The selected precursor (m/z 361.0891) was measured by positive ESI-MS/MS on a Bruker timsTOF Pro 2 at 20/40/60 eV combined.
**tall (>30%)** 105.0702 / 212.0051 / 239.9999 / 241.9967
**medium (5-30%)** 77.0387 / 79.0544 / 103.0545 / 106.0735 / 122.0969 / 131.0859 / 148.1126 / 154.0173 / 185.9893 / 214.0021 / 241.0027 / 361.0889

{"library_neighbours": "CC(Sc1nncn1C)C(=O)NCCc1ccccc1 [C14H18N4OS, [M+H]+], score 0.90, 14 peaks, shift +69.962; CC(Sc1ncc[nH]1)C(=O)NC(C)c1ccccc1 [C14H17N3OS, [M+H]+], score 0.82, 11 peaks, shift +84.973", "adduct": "[M+H]+", "formula": "C17H17ClN4OS", "fragments": "239.9999 C9H7ClN3OS+, 212.0051 C8H7ClN3S+, 185.9893 C6H5ClN3S+, 154.0173 C6H5ClN3+, 148.1126 C10H14N+, 122.0969 C8H12N+, 105.0702 C8H9+, 79.0544 C6H7+", "smiles": "CC(Sc1nc2cc(Cl)cnc2[nH]1)C(=O)NCCc1ccccc1"}
